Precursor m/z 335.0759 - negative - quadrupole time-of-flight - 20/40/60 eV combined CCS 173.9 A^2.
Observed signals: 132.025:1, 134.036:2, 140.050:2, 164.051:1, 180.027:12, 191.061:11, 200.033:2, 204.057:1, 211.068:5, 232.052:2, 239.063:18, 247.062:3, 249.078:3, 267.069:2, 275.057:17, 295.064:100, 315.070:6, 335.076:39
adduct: [M-H]-
formula: C15H11F3N4O2
fragments: 295.064 C15H8FN4O2-, 275.057 C15H7N4O2-, 180.027 C9H4F2NO-
smiles: O=C(NC(c1ccccc1)C(F)(F)F)c1ccc2n[nH]c(=O)n2c1
